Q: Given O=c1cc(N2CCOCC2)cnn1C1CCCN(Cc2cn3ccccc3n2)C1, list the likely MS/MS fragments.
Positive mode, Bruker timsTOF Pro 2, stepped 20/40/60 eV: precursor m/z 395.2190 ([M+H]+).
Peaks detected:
- major: 395.2200 [C21H27N6O2+],214.1344 [C13H16N3+],131.0607 [C8H7N2+]
- moderate: 105.0450 [C6H5N2+]
- minor: 145.0758 [C9H9N2+]
